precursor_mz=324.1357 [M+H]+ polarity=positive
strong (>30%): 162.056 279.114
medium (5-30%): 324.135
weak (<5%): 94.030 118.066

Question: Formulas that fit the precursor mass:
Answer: C9H22N7O2PS (-2.8 ppm), C18H17N3O3 (+4.4 ppm), C9H20F3N3O6 (-6.2 ppm), C14H21F3NO2P (+6.9 ppm), C12H22FN3O4S (-9.5 ppm); 41 CHNOPSFCl formulas within 10 ppm
Question: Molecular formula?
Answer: C18H17N3O3
Question: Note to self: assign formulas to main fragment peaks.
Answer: 279.114 C17H15N2O2+; 162.056 C9H8NO2+
Question: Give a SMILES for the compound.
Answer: Cc1oc(-c2ccco2)nc1CN1c2ccccc2CC1C(N)=O
Question: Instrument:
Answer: Bruker timsTOF Pro 2
Question: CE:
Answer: 20 eV
